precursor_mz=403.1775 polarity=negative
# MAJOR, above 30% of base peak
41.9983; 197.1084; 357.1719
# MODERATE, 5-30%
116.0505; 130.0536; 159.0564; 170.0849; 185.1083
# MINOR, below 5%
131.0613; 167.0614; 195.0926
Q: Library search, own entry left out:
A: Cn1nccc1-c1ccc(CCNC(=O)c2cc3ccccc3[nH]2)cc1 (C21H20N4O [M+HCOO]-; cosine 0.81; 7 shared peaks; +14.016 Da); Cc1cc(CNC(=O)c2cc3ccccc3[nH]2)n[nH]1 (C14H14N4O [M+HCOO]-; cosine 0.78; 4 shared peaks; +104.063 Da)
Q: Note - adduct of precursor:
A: [M+HCOO]-
Q: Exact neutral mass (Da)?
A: 358.1794
Q: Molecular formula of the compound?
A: C22H22N4O
Q: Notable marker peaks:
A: 41.9983 = cyanate
Q: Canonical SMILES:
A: Cc1cc(C#N)ccc1C(=O)N1CCC(Cc2nc3ccccc3[nH]2)CC1
Q: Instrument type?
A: Orbitrap ID-X, MSn scans merged into one pseudo-MS2
Q: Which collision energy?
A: NCE 15/20/40/60 merged
